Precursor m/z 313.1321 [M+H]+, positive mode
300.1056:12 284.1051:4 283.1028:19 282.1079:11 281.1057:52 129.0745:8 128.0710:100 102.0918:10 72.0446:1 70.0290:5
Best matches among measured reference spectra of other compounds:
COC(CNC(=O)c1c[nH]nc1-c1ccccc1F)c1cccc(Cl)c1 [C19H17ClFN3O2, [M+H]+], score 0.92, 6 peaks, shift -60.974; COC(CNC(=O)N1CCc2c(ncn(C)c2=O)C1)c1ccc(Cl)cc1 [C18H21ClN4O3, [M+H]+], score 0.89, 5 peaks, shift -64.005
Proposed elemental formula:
C15H21ClN2O3
Assign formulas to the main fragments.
281.1057 C14H18ClN2O2+; 128.0710 C6H10NO2+; 102.0918 C5H12NO+; 70.0290 C3H4NO+
Functional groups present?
methoxy, urea, benzene ring, morpholine, aryl chloride
Resolved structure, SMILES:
COC(CNC(=O)N1CCOC(C)C1)c1ccc(Cl)cc1
MS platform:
Bruker timsTOF Pro 2
Which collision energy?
20 eV
Collision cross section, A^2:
175.7
